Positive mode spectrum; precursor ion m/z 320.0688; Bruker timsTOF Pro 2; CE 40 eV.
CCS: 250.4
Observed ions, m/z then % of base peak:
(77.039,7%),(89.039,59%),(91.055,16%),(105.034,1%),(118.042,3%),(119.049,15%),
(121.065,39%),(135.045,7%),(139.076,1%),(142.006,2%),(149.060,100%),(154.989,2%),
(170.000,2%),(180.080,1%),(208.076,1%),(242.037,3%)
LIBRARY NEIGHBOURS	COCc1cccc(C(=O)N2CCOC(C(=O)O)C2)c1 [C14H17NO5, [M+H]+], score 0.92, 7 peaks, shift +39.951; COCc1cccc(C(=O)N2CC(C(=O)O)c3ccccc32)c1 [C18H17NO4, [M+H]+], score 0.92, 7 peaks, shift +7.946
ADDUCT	[M+H]+
NEUTRAL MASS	319.0611
FORMULA	C16H14ClNO4
FRAGMENTS	149.060 C9H9O2+; 121.065 C8H9O+; 89.039 C7H5+
DIAGNOSTIC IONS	91.055 = benzyl/tropylium; 77.039 = phenyl
SMILES	COCc1cccc(C(=O)Nc2ccc(C(=O)O)c(Cl)c2)c1
